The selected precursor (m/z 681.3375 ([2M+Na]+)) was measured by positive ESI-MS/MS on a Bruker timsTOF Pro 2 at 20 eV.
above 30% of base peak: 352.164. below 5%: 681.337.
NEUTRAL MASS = 329.1739
FORMULA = C18H23N3O3
FRAGMENTS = 352.164 C18H23N3NaO3+
